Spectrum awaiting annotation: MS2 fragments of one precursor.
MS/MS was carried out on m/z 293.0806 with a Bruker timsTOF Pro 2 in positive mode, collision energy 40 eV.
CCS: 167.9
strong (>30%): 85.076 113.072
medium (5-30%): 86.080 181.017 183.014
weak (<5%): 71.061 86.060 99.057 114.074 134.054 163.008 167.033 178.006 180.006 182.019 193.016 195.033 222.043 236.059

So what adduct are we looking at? [M+H]+. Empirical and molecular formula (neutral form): C13H13ClN4O2. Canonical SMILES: O=C1CN(Cc2nc3ccc(Cl)cc3c(=O)[nH]2)CCN1.
